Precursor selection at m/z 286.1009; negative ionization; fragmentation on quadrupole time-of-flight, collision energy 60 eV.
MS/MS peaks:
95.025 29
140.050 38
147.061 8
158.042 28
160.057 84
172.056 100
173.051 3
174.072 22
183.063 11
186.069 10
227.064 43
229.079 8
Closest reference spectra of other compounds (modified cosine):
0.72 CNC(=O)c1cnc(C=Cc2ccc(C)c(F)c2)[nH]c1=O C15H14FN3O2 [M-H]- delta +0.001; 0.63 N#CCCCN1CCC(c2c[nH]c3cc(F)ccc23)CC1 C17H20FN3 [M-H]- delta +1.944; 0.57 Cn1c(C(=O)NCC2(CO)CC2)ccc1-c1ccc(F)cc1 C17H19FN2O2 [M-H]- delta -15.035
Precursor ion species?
[M-H]-
MONOISOTOPIC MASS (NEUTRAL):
287.1070
Candidate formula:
C15H14FN3O2
Anyone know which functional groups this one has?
amide, benzene ring, pyrimidine, aryl fluoride
Write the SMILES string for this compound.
O=C(NC)c1cnc(C=Cc2ccc(F)c(C)c2)[nH]c1=O
Which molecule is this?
2-[2-(4-fluoro-3-methylphenyl)ethenyl]-N-methyl-6-oxo-1,6-dihydropyrimidine-5-carboxamide
